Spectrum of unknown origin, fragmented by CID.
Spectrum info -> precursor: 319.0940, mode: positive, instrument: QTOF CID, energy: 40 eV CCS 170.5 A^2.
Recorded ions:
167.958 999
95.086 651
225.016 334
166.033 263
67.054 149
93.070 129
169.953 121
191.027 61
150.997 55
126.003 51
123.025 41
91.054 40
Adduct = [M+H-H2O]+
Formula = C16H20N2O2S2
Smiles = C=CCn1c(SCC2(O)CCCCC2)nc2sccc2c1=O
